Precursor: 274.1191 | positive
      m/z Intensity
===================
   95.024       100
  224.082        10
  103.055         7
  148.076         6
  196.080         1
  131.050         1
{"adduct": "[M+H]+", "formula": "C14H15N3O3", "precursor_ion": "C14H16N3O3+", "groups": "ester; amide; methoxy; benzene ring; pyrazole", "name": "methyl 3-[3-(1H-pyrazole-3-amido)phenyl]propanoate", "smiles": "C(=O)(Nc1cccc(CCC(=O)OC)c1)c1cc[nH]n1", "instrument": "Bruker timsTOF Pro 2", "collision_energy": "40 eV", "ccs": "159.4"}
